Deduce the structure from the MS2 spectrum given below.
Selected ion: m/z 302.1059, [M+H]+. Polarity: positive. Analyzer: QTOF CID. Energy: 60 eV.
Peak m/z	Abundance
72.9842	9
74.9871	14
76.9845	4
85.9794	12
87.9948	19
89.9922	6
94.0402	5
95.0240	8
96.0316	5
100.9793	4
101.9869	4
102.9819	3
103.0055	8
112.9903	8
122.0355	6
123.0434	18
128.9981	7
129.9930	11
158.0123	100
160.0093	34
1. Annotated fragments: 158.0123 C5H5ClN3O+; 129.9930 C4H3ClN2O+; 123.0434 C5H5N3O+; 103.0055 C3H4ClN2+; 95.0240 C4H3N2O+
2. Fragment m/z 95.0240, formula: C4H3N2O+
3. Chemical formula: C16H16ClN3O
4. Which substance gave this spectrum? 4-chloro-5-[4-(4-methylphenyl)-1,2,3,6-tetrahydropyridin-1-yl]-2,3-dihydropyridazin-3-one
5. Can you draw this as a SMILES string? Cc1ccc(C2=CCN(c3cn[nH]c(=O)c3Cl)CC2)cc1
